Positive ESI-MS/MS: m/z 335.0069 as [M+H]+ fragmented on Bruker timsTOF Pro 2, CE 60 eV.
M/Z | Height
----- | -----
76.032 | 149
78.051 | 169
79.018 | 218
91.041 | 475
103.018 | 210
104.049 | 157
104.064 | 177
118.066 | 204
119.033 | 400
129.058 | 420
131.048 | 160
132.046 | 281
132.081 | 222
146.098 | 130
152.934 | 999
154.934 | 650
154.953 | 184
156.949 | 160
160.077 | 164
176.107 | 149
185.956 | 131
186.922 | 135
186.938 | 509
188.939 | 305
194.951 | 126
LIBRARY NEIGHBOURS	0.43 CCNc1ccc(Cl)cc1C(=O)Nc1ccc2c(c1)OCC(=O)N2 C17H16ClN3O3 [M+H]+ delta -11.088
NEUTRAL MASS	333.9987
FORMULA	C11H15BrN2O3S
FRAGMENTS	176.107 C11H14NO+; 152.934 C6H2Br+; 146.098 C10H12N+
SMILES	c1(C(=O)N(CC)CC)ccc(Br)c(S(N)(=O)=O)c1
